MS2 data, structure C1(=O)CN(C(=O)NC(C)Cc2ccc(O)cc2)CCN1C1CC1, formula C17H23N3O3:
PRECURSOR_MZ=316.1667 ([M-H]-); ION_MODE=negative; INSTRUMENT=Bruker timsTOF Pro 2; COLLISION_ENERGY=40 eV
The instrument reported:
# ++ [5–30 %]
82.029 / 93.044 / 99.020 / 176.072 / 316.171
# +++ [> 30 %]
70.031 / 93.035 / 106.042 / 133.066 / 137.071 / 139.088 / 182.093
Ion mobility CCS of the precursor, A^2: 174.3
